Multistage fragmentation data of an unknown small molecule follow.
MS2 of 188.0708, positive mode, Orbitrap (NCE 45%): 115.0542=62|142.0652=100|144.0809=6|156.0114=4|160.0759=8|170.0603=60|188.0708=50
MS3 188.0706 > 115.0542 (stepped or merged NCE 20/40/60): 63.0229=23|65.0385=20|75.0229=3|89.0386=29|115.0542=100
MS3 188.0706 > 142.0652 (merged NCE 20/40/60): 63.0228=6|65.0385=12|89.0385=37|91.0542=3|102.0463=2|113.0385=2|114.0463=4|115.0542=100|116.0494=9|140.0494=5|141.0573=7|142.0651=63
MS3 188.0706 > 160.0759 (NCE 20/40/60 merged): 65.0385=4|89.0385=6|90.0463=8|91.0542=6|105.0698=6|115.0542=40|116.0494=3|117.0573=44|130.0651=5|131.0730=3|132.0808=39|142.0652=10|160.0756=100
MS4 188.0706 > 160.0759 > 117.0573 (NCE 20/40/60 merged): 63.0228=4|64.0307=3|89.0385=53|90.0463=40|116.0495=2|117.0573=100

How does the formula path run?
C11H10NO2+ -(CH2O2)-> C10H8N+
C11H10NO2+ -(CO)-> C10H10NO+ -(C2H3O)-> C8H7N+
Q: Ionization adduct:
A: [M+H]+
Q: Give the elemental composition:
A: C11H9NO2
Q: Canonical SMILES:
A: Cc1ccc2cccc(C(=O)O)c2n1
